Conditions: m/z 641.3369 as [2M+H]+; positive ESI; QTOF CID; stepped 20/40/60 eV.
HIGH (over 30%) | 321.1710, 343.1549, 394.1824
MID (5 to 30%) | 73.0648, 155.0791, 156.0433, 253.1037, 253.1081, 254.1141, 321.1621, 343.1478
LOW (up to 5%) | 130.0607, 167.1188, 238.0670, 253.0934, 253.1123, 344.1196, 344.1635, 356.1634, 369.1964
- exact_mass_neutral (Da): 320.1637
- Formula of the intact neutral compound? C19H20N4O
- Main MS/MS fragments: 321.1710 C19H21N4O+, 253.1081 C14H13N4O+, 156.0433 C10H6NO+
- Which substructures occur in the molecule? amide, benzene ring, pyridine, pyrazole
- Resolved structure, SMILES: Cc1c(NC(=O)c2cncc3ccccc23)cnn1C1CCCC1
